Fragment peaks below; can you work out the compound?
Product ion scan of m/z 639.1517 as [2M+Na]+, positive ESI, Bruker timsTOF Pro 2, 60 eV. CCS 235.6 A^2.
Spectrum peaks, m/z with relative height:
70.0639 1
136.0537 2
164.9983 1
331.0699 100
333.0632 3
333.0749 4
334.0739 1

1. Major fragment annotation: 331.0699 C12H15F3N2NaO2S+
2. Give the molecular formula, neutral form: C12H15F3N2O2S
3. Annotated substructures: amide; alcohol; thiazole; trifluoromethyl
4. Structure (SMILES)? c1(C(F)(F)F)scnc1C(=O)NCC1CCCCC1O
5. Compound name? N-{[(1R,2S)-2-hydroxycyclohexyl]methyl}-5-(trifluoromethyl)-1,3-thiazole-4-carboxamide
